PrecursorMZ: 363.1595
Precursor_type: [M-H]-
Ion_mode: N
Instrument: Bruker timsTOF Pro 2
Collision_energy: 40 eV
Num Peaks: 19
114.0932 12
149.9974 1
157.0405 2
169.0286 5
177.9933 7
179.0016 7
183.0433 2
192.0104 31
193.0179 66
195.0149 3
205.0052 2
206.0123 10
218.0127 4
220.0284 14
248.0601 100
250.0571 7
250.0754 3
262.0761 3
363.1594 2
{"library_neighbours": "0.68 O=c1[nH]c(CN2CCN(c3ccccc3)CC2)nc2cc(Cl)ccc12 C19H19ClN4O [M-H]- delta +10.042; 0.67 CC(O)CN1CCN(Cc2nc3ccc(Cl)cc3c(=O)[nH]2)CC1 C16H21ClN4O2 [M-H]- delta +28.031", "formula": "C18H25ClN4O2", "fragments": "248.0601 C12H11ClN3O-; 220.0284 C10H7ClN3O-; 206.0123 C9H5ClN3O-; 193.0179 C9H6ClN2O-; 114.0932 C6H12NO-", "groups": "amide; tertiary amine; benzene ring; pyrimidine; aryl chloride", "smiles": "CCCN(CC(=O)NCC(C)C)Cc1nc2cc(Cl)ccc2c(=O)[nH]1"}
